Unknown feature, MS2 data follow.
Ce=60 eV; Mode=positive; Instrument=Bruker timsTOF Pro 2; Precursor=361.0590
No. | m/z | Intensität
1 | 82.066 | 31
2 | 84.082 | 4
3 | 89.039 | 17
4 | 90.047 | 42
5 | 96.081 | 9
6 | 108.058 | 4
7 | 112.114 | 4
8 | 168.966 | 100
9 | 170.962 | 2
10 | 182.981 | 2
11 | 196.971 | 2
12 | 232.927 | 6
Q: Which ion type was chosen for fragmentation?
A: [M+H]+
Q: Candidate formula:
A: C14H21BrN2O2S
Q: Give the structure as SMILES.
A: CNCC1CCCN(S(=O)(=O)c2cccc(Br)c2C)C1
